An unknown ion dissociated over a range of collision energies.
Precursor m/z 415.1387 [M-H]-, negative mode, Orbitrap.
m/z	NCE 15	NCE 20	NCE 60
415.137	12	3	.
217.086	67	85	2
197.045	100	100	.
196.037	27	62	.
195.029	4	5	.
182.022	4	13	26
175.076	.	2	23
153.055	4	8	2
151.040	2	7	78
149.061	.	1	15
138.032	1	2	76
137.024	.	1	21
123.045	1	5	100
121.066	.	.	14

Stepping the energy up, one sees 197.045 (C9H9O5-) lose its lead to 123.045 (C7H7O2-).
{"fragments": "217.086 C13H13O3-, 197.045 C9H9O5-, 196.037 C9H8O5-, 182.022 C8H6O5-, 175.076 C11H11O2-, 151.040 C8H7O3-, 149.061 C9H9O2-, 138.032 C7H6O3-", "formula": "C22H24O8", "class": "Organoheterocyclic compounds > Azaphilones", "smiles": "CC=CC1=CC2=C(CO1)C(=O)C(C)(O)C(OC(=O)c1c(O)cc(OC)c(O)c1C)C2"}
